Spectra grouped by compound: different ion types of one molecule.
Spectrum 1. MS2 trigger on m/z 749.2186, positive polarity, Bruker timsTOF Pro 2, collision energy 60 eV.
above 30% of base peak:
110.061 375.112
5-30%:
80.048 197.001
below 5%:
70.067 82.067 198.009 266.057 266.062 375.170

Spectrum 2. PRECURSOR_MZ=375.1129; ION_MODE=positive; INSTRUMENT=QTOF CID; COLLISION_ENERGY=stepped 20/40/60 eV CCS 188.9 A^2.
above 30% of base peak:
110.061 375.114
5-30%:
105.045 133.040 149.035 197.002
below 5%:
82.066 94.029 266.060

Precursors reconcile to 374.1057 from 749.2186 as [2M+H]+, 374.1056 from 375.1129 as [M+H]+.
1. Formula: C17H18N4O4S
2. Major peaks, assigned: from the [2M+H]+ precursor, 375.112 C17H19N4O4S+; 197.001 C7H5N2O3S+; 110.061 C6H8NO+; 80.048 C5H6N+; 70.067 C4H8N+
3. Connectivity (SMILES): Cc1ccc(OC2CCN(S(=O)(=O)c3ccc4[nH]c(=O)[nH]c4c3)C2)cn1
